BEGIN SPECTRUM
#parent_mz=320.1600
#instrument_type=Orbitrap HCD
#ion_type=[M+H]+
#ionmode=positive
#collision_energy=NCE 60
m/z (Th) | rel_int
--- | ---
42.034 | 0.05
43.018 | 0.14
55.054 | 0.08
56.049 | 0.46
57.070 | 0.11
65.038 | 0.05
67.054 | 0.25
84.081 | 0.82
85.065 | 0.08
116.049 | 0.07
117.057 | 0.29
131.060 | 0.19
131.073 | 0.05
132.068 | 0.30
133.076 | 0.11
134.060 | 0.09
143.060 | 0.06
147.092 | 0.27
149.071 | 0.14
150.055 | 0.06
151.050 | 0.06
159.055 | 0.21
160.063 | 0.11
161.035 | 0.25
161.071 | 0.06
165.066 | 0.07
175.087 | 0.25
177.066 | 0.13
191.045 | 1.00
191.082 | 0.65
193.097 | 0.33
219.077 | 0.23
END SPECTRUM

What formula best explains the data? C16H21N3O4
Structure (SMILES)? O=C(OC)c1cnc2c(c1)CCCN2C(=O)N1CCCC(O)C1
